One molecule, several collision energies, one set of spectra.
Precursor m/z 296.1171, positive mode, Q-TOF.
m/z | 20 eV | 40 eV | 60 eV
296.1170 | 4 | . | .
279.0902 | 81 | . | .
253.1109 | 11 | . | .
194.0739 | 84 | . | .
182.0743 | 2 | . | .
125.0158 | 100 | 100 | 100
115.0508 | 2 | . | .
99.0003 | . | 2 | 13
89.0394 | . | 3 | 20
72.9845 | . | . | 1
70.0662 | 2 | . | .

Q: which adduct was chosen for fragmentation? [M+H]+. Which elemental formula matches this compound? C14H18ClN3O2. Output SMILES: NC(=O)NC(=O)CCN(Cc1ccc(Cl)cc1)C1CC1. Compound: (3-{[(4-chlorophenyl)methyl](cyclopropyl)amino}propanoyl)urea.
